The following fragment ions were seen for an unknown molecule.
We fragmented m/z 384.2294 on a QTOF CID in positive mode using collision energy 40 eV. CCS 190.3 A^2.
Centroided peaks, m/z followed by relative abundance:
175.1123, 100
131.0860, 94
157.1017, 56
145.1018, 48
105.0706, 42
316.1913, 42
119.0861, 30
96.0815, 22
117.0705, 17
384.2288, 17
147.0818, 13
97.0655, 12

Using [M+H]+, the arithmetic 384.2294 - 1.0073 gives 383.2221 Da for M.
Searched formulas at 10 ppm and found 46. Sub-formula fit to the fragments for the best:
C15H29N9OS +1.4 ppm, 100%
C22H29N3O3 +3.2 ppm, 100%
C17H30ClN7O +5.4 ppm, 100%
C16H30N7O2P +5.9 ppm, 100%
Result: C22H29N3O3 (+3.2 ppm, RDBE 10). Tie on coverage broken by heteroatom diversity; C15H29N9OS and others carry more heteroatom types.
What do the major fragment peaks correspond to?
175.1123 C12H15O+, loss of C10H15N3O2
157.1017 C12H13+, loss of C10H17N3O3
145.1018 C11H13+, loss of C11H17N3O3
131.0860 C10H11+, loss of C12H19N3O3
105.0706 C8H9+, loss of C14H21N3O3
Which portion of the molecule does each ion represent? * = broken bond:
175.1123 *C1(c2ccccc2C)CCOCC1
The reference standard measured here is rac-N-[(1R,2R)-2-hydroxy-4-[(1H-imidazol-1-yl)methyl]cyclopentyl]-4-(2-methylphenyl)oxane-4-carboxamide, C22H29N3O3, Cc1ccccc1C1(C(=O)NC2CC(Cn3ccnc3)CC2O)CCOCC1.
